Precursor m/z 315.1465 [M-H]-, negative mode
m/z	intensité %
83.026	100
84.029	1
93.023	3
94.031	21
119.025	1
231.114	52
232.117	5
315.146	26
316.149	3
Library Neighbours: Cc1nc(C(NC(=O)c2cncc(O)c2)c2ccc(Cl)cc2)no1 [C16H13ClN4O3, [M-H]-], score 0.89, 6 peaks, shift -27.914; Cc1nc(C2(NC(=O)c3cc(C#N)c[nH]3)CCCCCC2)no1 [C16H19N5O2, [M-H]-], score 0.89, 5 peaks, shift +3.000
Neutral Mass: 316.1535
Candidate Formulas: C16H20N4O3 (+0.7 ppm), C12H25FO8 (+1.4 ppm), C10H26Cl2N6O (-2.3 ppm), C11H21ClN8O (+3.5 ppm), C16H23ClF2N2 (+6.3 ppm); 38 CHNOPSFCl formulas within 10 ppm
Formula: C16H20N4O3
Fragments: 231.114 C13H15N2O2-, 94.031 C5H4NO-, 83.026 C3H3N2O-
Rdbe: 9
Groups: amide; pyridine
Smiles: Cc1nc(C2(NC(=O)c3ccc(O)nc3)CCCCCC2)no1
Instrument: Bruker timsTOF Pro 2
Collision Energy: stepped 20/40/60 eV
Ccs: 185.5
